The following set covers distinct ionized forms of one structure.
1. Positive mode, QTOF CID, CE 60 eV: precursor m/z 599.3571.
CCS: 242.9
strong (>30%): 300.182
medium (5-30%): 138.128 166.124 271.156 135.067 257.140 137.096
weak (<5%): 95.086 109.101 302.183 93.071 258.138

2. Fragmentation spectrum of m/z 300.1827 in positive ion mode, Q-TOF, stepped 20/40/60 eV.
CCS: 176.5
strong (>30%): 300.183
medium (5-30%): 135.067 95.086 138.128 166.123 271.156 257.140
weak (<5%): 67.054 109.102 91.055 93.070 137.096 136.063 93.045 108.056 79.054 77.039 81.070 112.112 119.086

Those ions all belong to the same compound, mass 299.1749 from 599.3571 as [2M+H]+; 299.1754 from 300.1827 as [M+H]+.
Neutral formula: C16H21N5O. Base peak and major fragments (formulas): from the [M+H]+ precursor, 271.156 C15H19N4O+, 257.140 C14H17N4O+, 138.128 C9H16N+, 135.067 C6H7N4+, 95.086 C7H11+. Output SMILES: Cc1cncnc1-c1noc(C2CNCC23CCCCC3)n1.
